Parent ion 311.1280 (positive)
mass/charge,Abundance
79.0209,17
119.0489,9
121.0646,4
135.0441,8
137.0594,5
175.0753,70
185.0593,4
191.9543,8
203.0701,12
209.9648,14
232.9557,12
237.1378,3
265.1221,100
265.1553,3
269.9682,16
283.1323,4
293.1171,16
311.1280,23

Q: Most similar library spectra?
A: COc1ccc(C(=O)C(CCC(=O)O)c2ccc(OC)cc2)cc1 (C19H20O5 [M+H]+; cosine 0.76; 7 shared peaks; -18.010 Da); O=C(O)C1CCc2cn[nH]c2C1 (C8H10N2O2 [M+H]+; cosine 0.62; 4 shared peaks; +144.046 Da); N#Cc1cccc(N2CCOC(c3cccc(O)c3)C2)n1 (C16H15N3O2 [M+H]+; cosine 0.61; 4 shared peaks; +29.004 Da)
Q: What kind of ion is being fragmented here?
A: [M+H-H2O]+
Q: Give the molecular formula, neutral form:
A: C19H20O5
Q: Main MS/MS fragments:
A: 293.1171 C19H17O3+, 265.1221 C18H17O2+, 203.0701 C12H11O3+, 175.0753 C11H11O2+, 119.0489 C8H7O+
Q: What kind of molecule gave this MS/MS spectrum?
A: Phenylpropanoids and polyketides > Stilbenes
Q: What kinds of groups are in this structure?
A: carboxylic acid, ketone, methoxy, benzene ring
Q: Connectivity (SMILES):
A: COc1ccccc1C(=O)C(CCC(=O)O)c1ccccc1OC
Q: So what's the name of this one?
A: 4,5-bis(2-methoxyphenyl)-5-oxopentanoic acid
Q: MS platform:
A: Orbitrap ID-X
Q: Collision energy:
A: NCE 15
